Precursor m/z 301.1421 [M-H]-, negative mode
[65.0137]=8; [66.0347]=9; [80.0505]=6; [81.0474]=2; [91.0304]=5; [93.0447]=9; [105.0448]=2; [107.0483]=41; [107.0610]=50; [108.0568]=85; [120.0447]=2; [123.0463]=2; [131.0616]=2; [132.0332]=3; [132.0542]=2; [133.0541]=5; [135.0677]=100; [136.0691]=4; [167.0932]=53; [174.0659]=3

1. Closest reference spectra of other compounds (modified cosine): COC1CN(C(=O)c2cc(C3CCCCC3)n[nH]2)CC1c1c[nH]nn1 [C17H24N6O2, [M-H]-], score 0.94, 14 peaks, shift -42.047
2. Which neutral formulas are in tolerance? C14H18N6O2 (+0.8 ppm), C19H23FS (-3.6 ppm), C19H20F2O (+3.8 ppm); 30 CHNOPSFCl formulas within 10 ppm
3. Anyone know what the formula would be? C14H18N6O2
4. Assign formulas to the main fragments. 167.0932 C7H11N4O-; 135.0677 C6H7N4-; 108.0568 C5H6N3-; 107.0610 C6H7N2-; 93.0447 C5H5N2-
5. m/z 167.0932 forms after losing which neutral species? C7H6N2O
6. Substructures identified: amide, methoxy, pyrrolidine, pyrazole
7. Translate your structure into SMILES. COC1CN(C(=O)c2cc(C3CC3)[nH]n2)CC1c1c[nH]nn1
8. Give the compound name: 4-[(3S,4S)-1-(5-cyclopropyl-1H-pyrazole-3-carbonyl)-4-methoxypyrrolidin-3-yl]-1H-1,2,3-triazole
9. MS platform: Bruker timsTOF Pro 2
10. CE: 60 eV
11. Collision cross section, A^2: 175.5
